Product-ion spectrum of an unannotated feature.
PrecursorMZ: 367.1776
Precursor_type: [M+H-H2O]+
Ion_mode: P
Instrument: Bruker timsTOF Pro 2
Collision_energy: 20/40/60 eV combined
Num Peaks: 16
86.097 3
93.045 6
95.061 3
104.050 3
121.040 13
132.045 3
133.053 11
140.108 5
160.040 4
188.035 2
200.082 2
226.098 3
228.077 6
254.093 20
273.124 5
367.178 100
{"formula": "C20H24N4O4", "smiles": "O=C(Nc1ccn(CC(=O)N2CCOCC2)n1)c1ccccc1OC1CCC1"}
